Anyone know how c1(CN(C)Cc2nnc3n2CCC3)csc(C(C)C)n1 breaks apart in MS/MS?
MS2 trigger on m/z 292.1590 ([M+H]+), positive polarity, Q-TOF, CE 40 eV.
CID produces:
strong (>30%): 140.0536 [C7H10NS+]
medium (5-30%): 183.0962 [C9H15N2S+]
weak (<5%): 70.9962
